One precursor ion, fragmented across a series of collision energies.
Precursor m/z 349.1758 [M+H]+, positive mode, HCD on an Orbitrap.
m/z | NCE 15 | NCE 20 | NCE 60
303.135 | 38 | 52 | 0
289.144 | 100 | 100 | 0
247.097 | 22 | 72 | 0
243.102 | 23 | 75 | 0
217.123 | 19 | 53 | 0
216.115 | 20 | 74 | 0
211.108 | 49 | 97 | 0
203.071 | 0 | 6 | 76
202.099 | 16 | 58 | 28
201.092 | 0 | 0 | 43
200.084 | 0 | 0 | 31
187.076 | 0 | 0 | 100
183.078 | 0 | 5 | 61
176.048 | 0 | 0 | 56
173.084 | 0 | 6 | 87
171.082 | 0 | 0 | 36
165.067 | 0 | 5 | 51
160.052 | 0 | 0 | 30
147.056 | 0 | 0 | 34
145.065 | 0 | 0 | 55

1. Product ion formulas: 303.135 C16H19N2O4+; 289.144 C17H21O4+; 247.097 C14H15O4+; 243.102 C15H15O3+; 217.123 C14H17O2+; 216.115 C14H16O2+; 211.108 C10H15N2O3+; 202.099 C13H14O2+
2. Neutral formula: C18H24N2O5
3. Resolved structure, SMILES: COc1cccc(C2NC(=O)NC(CCC)=C2C(=O)OCC)c1OC
